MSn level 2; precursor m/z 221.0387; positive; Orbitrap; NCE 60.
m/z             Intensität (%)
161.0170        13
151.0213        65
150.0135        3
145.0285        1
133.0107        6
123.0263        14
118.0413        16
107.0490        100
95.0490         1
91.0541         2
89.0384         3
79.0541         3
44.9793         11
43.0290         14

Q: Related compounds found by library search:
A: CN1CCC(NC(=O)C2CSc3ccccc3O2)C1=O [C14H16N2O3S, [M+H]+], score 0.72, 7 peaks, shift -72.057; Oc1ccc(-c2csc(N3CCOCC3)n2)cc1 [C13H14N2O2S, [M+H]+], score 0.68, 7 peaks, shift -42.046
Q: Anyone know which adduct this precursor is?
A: [M+H]+
Q: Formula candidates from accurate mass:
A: C10H5F5 (+1.3 ppm), C5H3F3N6O (-2.8 ppm), C10H8N2O2S (+3.5 ppm); 11 CHNOPSFCl formulas within 5 ppm
Q: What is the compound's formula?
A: C10H8N2O2S
Q: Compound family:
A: Benzenoids > Phenols > 1-hydroxy-2-unsubstituted benzenoids
Q: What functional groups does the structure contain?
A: phenol, thioether, benzene ring
Q: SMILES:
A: NC1=NC(=O)C(=Cc2ccc(O)cc2)S1
Q: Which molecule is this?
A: Z-5-(4-Hydroxybenzylidene)-2-imino-1,3-thiazolidin-4-one
